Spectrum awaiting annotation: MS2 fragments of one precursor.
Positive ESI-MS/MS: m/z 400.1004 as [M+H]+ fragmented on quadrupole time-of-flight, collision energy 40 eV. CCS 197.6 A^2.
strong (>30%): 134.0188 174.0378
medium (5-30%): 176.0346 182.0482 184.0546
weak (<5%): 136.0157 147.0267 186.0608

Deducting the [M+H]+ adduct from the precursor gives 400.1004 - 1.0073 = 399.0931 Da.
formula_candidates=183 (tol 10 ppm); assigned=C19H18ClN5OS; error=+2.7 ppm; rdbe=13
Working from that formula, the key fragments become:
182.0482 C8H9ClN3+, loss of C11H10N2OS
174.0378 C10H8NS+, loss of C9H11ClN4O
Solution: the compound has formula C19H18ClN5OS and SMILES O=C(NCc1nc(-c2ccccc2)cs1)c1nc(N2CCCC2)ncc1Cl.
